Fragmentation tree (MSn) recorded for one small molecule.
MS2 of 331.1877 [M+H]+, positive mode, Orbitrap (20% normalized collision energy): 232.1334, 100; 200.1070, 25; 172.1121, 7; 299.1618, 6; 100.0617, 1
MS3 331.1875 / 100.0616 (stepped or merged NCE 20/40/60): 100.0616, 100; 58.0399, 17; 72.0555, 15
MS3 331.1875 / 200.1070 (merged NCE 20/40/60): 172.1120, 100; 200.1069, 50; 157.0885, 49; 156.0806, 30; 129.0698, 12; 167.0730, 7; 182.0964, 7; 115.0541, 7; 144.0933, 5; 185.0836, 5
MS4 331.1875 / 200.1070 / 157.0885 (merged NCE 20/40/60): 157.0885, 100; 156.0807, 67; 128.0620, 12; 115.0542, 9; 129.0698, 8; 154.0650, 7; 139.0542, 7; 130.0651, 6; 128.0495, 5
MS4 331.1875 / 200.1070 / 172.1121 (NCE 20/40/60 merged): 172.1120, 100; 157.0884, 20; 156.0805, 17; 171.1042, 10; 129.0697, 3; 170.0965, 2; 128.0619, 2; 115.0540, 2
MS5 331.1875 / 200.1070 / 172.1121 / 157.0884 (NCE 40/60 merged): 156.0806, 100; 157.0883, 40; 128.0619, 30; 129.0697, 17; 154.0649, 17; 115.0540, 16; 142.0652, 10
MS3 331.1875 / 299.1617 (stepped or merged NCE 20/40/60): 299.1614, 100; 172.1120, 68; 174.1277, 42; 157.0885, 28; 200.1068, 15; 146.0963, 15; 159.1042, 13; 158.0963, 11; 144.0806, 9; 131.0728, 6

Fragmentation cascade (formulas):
C16H23N6O2+, minus C14H17NO2 gives C2H6N5+
C16H23N6O2+, minus C3H9N5O gives C13H14NO+, minus C2H3O gives C11H11N+
C16H23N6O2+, minus C3H9N5O gives C13H14NO+, minus CO gives C12H14N+, minus CH3 gives C11H11N+
C16H23N6O2+, minus CH4O gives C15H19N6O+
Assigned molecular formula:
C16H22N6O2
Q: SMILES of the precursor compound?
COC(=O)N1CCCC(Nc2nnn(C)n2)c2cc(C)cc(C)c21
